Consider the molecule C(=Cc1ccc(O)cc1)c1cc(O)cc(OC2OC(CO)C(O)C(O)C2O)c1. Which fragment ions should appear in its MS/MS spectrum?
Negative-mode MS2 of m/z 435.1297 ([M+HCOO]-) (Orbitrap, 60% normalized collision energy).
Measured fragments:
m/z	RA [%]
227.071	100
185.060	33
143.050	12
183.081	9
159.081	6
157.065	4
225.055	3
182.073	2
141.071	2
44.998	2
